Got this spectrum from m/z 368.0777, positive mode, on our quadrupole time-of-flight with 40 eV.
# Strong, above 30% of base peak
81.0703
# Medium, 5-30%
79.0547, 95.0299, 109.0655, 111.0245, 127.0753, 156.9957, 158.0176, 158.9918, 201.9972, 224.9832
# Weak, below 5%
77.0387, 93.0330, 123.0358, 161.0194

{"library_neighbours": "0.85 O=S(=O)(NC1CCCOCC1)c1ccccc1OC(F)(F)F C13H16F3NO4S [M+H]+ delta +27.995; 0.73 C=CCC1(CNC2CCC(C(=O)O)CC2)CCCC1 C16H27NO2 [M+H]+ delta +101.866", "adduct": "[M+H]+", "neutral_mass": "367.0701", "formula": "C14H16F3NO5S", "diagnostic_ions": "77.0387 = phenyl", "smiles": "c1(OC(F)(F)F)ccccc1S(=O)(=O)NC1CCC(C(=O)O)CC1"}
